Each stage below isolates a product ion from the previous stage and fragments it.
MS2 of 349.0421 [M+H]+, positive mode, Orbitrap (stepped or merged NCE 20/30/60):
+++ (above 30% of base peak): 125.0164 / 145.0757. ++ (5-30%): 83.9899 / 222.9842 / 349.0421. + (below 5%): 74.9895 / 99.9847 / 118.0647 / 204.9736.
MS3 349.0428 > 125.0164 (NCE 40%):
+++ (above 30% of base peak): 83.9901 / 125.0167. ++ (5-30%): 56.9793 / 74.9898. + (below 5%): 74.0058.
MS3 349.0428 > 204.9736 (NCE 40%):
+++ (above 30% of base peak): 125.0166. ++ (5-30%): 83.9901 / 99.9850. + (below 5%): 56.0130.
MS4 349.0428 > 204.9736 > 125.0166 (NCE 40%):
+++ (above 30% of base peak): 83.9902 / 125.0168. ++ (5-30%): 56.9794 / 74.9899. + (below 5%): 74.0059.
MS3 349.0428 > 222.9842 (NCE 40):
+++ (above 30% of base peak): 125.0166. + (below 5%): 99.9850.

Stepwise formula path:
C14H13N4O3S2+ -(C9H8N2O3S)-> C5H5N2S+
C14H13N4O3S2+ -(C9H8N2)-> C5H5N2O3S2+ -(O3S)-> C5H5N2S+
Which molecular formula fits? C14H12N4O3S2
Annotated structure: S(=O)(=O)(NC(=O)c1cnc(C)s1)c1cnn(-c2ccccc2)c1
